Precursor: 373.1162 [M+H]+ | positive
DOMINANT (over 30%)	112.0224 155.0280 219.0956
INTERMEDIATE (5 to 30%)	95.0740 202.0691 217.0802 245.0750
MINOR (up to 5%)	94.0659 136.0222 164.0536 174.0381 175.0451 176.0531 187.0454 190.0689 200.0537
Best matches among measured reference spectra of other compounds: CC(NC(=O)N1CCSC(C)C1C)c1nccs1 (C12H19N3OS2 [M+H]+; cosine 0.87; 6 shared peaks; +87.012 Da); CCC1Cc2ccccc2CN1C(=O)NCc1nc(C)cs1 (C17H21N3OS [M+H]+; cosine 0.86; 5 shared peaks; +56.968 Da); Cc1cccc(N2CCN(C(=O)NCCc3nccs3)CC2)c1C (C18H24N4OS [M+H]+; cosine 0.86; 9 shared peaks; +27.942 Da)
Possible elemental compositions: C12H22FN2O8P (-2.3 ppm), C18H20N4OS2 (+2.9 ppm), C10H22ClN6O5P (+3.1 ppm), C20H21ClN2OS (+7.0 ppm), C18H23F2O2PS (-9.5 ppm); 131 CHNOPSFCl formulas within 10 ppm
Best-fit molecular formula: C18H20N4OS2
Fragment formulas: 245.0750 C13H13N2OS+, 219.0956 C12H15N2S+, 217.0802 C12H13N2S+, 202.0691 C12H12NS+, 176.0531 C10H10NS+, 155.0280 C6H7N2OS+, 112.0224 C5H6NS+, 95.0740 C6H9N+
Output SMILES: c1(C2CCN(C(=O)NCCc3nccs3)CC2)nc2ccccc2s1
Known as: 4-(1,3-benzothiazol-2-yl)-N-[2-(1,3-thiazol-2-yl)ethyl]piperidine-1-carboxamide
Instrument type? Bruker timsTOF Pro 2
Which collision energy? 40 eV
CCS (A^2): 185.4
